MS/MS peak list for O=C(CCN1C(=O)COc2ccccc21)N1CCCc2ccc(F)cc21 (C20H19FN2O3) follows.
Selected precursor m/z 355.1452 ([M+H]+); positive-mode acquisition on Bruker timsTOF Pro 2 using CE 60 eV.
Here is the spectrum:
Mass	RA	ion
77.0388	21	C6H5+
79.0546	13	C6H7+
91.0547	2	C7H7+
106.0654	9	C7H8N+
107.0494	29	C7H7O+
124.0558	4	C7H7FN+
134.0604	100	C8H8NO+
150.0558	5
152.0873	2	C9H11FN+
162.0553	4	C9H8NO2+
CCS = 181.8
